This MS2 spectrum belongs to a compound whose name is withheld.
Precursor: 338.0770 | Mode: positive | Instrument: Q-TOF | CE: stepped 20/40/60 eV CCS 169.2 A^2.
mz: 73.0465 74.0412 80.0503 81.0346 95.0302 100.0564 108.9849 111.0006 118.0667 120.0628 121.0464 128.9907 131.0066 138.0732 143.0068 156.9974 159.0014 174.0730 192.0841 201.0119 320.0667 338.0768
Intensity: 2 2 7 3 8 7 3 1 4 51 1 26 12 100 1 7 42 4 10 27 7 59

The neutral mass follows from [M+H]+ as 338.0770 - 1.0073 = 337.0697 Da.
Formula: C14H15ClF3NO3, +1.4 ppm, RDBE 6 (one of 96 candidates at 10 ppm).
Candidate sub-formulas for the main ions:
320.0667 C14H14ClF3NO2+, loss of water (H2O)
192.0841 C8H12F2NO2+, loss of C6H4ClFO
138.0732 C5H10F2NO+, loss of C9H6ClFO2
128.9907 C6H3ClF+, loss of C8H13F2NO3
120.0628 C5H8F2N+, loss of C9H8ClFO3
118.0667 C5H9FNO+, loss of C9H7ClF2O2
100.0564 C5H7FN+, loss of C9H9ClF2O3
Fragment-to-structure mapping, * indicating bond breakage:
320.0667 *CC1CC(F)(F)CN1C(=O)CCOc1ccc(Cl)c(F)c1
192.0841 *CCC(=O)N1CC(F)(F)CC1CO
138.0732 *N1CC(F)(F)CC1CO
128.9907 *c1ccc(Cl)c(F)c1
In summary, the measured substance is O=C(CCOc1ccc(Cl)c(F)c1)N1CC(F)(F)CC1CO, of composition C14H15ClF3NO3.
